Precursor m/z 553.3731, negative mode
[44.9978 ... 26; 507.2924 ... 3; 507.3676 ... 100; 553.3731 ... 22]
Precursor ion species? [M+HCOO]-. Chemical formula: C30H52O6. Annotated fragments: 507.3676 C30H51O6-. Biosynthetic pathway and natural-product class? Terpenoids / Triterpenoids. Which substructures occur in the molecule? alcohol, steroid-type tetracycle. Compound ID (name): Fasciculol C. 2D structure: CC(C)(O)C(O)CCC(CO)C1CCC2(C)C3=C(CC(O)C12C)C1(C)CC(O)C(O)C(C)(C)C1CC3. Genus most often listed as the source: Psilocybe. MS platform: Orbitrap ID-X. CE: 20% (normalized).
